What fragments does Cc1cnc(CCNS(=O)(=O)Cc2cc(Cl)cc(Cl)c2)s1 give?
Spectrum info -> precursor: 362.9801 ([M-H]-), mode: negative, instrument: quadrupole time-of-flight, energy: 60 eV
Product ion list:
70.996 15
77.964 28 NO2S-
78.974 100 HNO2S-
110.007 56 C5H4NS-
112.020 15
151.989 5
158.978 10 C7H5Cl2-
237.941 15
